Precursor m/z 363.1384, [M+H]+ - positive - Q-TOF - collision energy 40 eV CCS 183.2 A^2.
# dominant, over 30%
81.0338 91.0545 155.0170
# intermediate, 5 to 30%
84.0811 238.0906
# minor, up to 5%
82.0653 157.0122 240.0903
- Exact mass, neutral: 362.1300
- Deduce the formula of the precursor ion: C18H23N2O4S+
- What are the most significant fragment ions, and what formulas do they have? 238.0906 C12H16NO2S+; 155.0170 C7H7O2S+; 91.0545 C7H7+; 84.0811 C5H10N+; 81.0338 C5H5O+
- What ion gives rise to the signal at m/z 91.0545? C7H7+
- Neutral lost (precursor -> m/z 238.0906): C6H7NO2
- Indicative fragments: 84.0811 = tetrahydropyridinium (piperidine type)
- Which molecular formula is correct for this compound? C18H22N2O4S
- What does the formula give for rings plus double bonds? 9
- Substructures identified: amide, sulfonamide, benzene ring, piperidine, furan
- In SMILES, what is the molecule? Cc1ccc(S(=O)(=O)N2CCCCC2C(=O)NCc2ccco2)cc1
